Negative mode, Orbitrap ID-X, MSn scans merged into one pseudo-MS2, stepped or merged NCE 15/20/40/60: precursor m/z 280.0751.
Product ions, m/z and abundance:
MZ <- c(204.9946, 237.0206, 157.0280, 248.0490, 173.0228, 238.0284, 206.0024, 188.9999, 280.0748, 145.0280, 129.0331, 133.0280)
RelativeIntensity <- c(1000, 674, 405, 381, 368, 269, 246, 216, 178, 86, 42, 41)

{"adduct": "[M-H]-", "precursor_ion": "C12H14N3O3S-", "neutral_losses": "CH4O (methanol) to 248.0490; C3H6 (propene) to 238.0284", "formula": "C12H15N3O3S", "rdbe": "7", "class": "Organoheterocyclic compounds > Benzimidazoles", "name": "Ricobendazole", "smiles": "CCC[S+]([O-])c1ccc2nc(NC(=O)OC)[nH]c2c1", "reported_from": "Penicillium solitum"}
